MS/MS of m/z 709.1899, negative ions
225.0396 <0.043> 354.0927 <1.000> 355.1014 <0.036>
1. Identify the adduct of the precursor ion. [2M-H]-
2. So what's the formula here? C18H17N3O3S
3. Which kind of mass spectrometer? Bruker timsTOF Pro 2
4. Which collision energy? 40 eV
5. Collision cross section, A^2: 242.9
